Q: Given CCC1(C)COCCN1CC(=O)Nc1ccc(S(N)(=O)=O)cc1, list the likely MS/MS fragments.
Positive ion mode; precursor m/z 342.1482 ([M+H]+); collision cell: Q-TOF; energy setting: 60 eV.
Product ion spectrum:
69.070 31%;
72.045 85%;
74.060 24%;
105.057 74%;
112.076 100%;
144.069 34%;
158.084 28%;
185.038 69%
CCS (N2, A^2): 185.1
